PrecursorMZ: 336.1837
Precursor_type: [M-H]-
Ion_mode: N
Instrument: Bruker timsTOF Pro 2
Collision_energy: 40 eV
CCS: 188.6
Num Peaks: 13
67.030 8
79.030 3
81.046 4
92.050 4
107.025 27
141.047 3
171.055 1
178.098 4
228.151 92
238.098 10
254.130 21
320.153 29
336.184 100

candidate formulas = C19H23N5O (+2.1 ppm), C11H24F5N5O (+2.6 ppm), C15H28FNO6 (+2.7 ppm), C14H29FN3O3P (-6.2 ppm), C15H29ClFN3O2 (-6.7 ppm); 22 CHNOPSFCl formulas within 10 ppm
formula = C19H23N5O
fragments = 320.153 C18H18N5O-, 254.130 C15H16N3O-, 238.098 C14H12N3O-, 228.151 C14H18N3-, 107.025 C5H3N2O-
groups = amide; benzene ring; pyrazole
smiles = c1cccc(-n2nc(C(C)(C)C)c(C)c2NC(=O)Cn2cccn2)c1
